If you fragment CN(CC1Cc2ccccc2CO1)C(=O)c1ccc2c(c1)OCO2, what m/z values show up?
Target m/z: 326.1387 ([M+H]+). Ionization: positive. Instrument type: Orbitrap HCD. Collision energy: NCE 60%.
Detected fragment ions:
	(149.0230,100%) "C8H5O3+"
	(121.0281,11%) "C7H5O2+"
	(65.0383,6%) "C5H5+"
	(139.0387,4%)
